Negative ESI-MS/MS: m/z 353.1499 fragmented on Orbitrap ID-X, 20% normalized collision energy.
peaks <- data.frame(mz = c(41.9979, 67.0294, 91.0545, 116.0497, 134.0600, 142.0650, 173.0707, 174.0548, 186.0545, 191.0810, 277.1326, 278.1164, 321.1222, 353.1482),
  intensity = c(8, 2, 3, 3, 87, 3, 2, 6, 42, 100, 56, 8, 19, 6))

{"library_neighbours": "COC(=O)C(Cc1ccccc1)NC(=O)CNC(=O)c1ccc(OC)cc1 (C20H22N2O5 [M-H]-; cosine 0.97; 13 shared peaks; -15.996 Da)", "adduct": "[M-H]-", "formula": "C20H22N2O4", "precursor_ion": "C20H21N2O4-", "fragments": "321.1222 C19H17N2O3-, 278.1164 C18H16NO2-, 277.1326 C18H17N2O-, 191.0810 C10H11N2O2-, 186.0545 C11H8NO2-, 174.0548 C10H8NO2-, 134.0600 C8H8NO-, 41.9979 CNO-", "diagnostic_ions": "41.9979 = cyanate", "smiles": "COC(=O)C(Cc1ccccc1)NC(=O)CNC(=O)c1ccc(C)cc1"}
